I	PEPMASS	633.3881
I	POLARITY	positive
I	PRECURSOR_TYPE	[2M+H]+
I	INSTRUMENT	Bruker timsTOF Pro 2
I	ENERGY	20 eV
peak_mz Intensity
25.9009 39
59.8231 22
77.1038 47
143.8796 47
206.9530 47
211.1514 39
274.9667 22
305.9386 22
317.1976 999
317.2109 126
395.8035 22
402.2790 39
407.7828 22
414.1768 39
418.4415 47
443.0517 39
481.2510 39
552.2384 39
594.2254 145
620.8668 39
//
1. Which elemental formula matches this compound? C17H24N4O2
